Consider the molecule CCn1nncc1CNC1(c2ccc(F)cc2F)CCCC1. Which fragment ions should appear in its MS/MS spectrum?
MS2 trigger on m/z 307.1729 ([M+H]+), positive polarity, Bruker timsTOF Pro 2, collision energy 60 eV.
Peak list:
# mz	Relative	ion
127.0991	2	C5H11N4+
127.0361	100	C7H5F2+
107.0298	2	C7H4F+
101.0203	3
98.0718	11	C4H8N3+
70.0408	12	C2H4N3+
